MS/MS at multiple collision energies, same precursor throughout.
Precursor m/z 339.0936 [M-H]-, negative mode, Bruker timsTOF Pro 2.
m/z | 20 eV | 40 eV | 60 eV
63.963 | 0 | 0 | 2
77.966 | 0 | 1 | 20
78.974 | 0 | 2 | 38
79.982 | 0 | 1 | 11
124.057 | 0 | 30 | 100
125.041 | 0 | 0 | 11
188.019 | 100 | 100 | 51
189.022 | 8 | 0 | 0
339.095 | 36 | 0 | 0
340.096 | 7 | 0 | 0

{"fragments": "188.019 C7H7FNO2S-, 79.982 H2NO2S-, 78.974 HNO2S-, 77.966 NO2S-", "formula": "C14H17FN4O3S", "smiles": "Cc1c(F)cccc1S(=O)(=O)NCc1nnc(C2CCOC2)[nH]1"}
